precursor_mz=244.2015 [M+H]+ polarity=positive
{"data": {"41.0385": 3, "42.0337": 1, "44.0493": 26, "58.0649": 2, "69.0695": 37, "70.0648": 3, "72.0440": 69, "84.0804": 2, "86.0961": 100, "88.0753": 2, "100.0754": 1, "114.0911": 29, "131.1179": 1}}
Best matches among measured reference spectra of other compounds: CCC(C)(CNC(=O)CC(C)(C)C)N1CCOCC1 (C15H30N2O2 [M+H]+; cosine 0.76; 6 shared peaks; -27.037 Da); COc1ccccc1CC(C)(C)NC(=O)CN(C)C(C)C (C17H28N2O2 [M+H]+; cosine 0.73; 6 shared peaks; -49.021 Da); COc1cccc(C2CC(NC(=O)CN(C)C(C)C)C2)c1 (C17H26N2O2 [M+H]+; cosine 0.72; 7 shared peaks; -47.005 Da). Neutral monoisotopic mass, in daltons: 243.1947. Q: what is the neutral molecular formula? C12H25N3O2. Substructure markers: 86.0961 = leucine/isoleucine immonium. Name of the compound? (2S,3S)-2-Amino-3-methyl-N-(2-morpholinoethyl)pentanamide. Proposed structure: CCC(C)C(N)C(=O)NCCN1CCOCC1. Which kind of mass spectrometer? Orbitrap ID-X. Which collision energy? NCE 60%.
